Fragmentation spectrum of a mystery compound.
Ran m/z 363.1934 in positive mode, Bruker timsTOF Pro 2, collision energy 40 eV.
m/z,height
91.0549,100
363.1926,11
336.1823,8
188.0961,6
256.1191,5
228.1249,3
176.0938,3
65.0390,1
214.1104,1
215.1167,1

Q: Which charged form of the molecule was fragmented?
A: [M+H]+
Q: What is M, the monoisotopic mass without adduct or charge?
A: 362.1855
Q: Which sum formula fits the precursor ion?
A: C20H23N6O+
Q: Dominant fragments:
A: 256.1191 C13H14N5O+; 228.1249 C12H14N5+; 91.0549 C7H7+
Q: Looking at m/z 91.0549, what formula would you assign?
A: C7H7+
Q: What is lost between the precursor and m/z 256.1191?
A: C7H9N
Q: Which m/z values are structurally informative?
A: 91.0549 = benzyl/tropylium
Q: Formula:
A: C20H22N6O
Q: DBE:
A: 13
Q: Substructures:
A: lactam; aniline nitrogen; benzene ring; imidazole; pyrimidine
Q: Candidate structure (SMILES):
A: O=C1CC(CNc2ncnc3c2ncn3C2CC2)CN1Cc1ccccc1
